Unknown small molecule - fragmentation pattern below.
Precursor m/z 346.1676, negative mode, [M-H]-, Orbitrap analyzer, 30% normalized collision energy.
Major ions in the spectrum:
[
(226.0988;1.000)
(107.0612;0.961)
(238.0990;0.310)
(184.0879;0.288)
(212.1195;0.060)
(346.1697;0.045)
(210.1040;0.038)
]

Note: [M-H]- assumed; M = 346.1676 + 1.0073 = 347.1749 Da.
At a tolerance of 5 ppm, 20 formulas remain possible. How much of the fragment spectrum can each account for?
C20H21N5O +0.8 ppm, 100%
C17H22FN5O2 -2.5 ppm, 100%
C12H25N7O3S +2.6 ppm, 100%
Coverage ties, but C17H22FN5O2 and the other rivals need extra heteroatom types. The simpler C20H21N5O is right (+0.8 ppm; RDBE 13).
Fragment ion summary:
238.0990 C14H12N3O-, loss of C6H8N2
226.0988 C13H12N3O-, loss of C7H8N2
212.1195 C13H14N3-, loss of C7H6N2O
184.0879 C11H10N3-, loss of C9H10N2O
107.0612 C6H7N2-, loss of C14H13N3O
Matched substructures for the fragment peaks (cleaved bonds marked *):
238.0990 *C(=O)C1CCc2nnc(-c3cccc(C)c3)n2C1
226.0988 *C(=O)C1CCc2nnc(-c3cccc(*)c3)n2C1
212.1195 *C1CCc2nnc(-c3cccc(C)c3)n2C1
107.0612 *Nc1cc(C)ccn1
Taken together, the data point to Cc1cccc(-c2nnc3n2CC(C(=O)Nc2cc(C)ccn2)CC3)c1 (C20H21N5O).
